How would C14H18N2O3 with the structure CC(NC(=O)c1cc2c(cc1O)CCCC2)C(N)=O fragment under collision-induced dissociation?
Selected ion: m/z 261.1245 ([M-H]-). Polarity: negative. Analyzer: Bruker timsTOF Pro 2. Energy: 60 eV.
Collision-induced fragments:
# S, above 30% of base peak
119.0502 144.0450 145.0661 172.0768
# M, 5-30%
143.0498 147.0814 170.0591 228.0902
# W, below 5%
106.0414 116.0518 157.0528 184.0751
